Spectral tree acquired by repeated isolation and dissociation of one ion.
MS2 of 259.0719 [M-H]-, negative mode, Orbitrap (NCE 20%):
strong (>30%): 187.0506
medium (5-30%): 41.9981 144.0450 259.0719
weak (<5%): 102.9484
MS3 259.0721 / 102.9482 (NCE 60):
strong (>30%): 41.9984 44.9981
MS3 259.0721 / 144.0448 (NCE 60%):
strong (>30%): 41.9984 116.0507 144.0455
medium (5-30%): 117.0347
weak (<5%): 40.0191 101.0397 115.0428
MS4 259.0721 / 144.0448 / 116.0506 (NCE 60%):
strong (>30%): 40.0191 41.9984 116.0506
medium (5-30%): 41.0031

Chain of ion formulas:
C13H11N2O4-, minus C4H5NO3 gives C9H6NO-, minus CO gives C8H6N-
Formula: C13H12N2O4
Smiles: c1c(C(=O)NCCC(=O)O)[nH]c(=O)c2ccccc12
